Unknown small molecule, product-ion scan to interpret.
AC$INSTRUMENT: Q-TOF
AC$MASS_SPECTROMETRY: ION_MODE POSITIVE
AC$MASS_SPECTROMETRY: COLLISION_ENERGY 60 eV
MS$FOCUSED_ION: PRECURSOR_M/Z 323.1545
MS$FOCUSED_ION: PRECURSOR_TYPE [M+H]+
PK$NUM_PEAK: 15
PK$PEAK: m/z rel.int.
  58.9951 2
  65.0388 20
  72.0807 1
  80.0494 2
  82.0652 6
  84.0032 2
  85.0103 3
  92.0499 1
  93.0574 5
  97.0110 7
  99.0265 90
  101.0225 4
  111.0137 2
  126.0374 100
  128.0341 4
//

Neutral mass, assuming [M+H]+: 323.1545 - 1.0073 = 322.1472 Da.
For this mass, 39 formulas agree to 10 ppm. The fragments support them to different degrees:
C12H23FN4O3S -0.8 ppm, 100%
C13H27N2O3PS -2.4 ppm, 100%
C15H22N4O2S +2.7 ppm, 100%
C12H20F2N4O4 +6.1 ppm, 99%
C10H20F2N8S -8.5 ppm, 100%
C15H22N4O2S and C10H20F2N8S tie on the fragments. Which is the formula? C15H22N4O2S (+2.7 ppm, RDBE 7).
Consistent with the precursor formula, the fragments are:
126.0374 C6H8NS+, loss of C9H15N3O2
97.0110 C5H5S+, loss of C10H18N4O2
93.0574 C6H7N+, loss of C9H16N3O2S
82.0652 C5H8N+, loss of C10H15N3O2S
65.0388 C5H5+, loss of C10H18N4O2S
Solution: 1-[(1-cyclopropyl-5-oxopyrrolidin-3-yl)methyl]-3-[(5-ethyl-1,3-thiazol-2-yl)methyl]urea (C15H22N4O2S), SMILES CCc1cnc(CNC(=O)NCC2CC(=O)N(C3CC3)C2)s1.
